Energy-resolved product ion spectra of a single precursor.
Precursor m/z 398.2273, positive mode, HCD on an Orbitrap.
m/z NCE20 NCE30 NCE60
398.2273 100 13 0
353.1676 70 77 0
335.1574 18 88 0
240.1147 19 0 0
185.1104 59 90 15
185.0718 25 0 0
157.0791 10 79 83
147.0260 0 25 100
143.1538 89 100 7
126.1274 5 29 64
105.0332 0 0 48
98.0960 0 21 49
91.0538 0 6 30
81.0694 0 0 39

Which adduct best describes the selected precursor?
[M+H]+
Annotate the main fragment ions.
353.1676 C21H25N2OS+; 335.1574 C21H23N2S+; 185.1104 C9H17N2S+; 157.0791 C7H13N2S+; 143.1538 C8H19N2+; 126.1274 C8H16N+; 105.0332 C7H5O+; 98.0960 C6H12N+
Assigned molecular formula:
C23H31N3OS
What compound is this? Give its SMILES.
CN(C)C1CCCCC1NC(=S)NC(c1ccccc1)C(O)c1ccccc1
